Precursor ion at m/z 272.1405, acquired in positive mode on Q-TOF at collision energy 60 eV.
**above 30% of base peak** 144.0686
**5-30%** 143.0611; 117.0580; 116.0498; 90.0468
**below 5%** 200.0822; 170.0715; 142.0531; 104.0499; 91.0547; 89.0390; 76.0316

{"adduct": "[M+H]+", "neutral_mass": "271.1321", "precursor_ion": "C15H18N3O2+", "formula": "C15H17N3O2", "groups": "amide, benzene ring, imidazole", "smiles": "O=C(NCC1CCCO1)c1ccc(-n2ccnc2)cc1"}
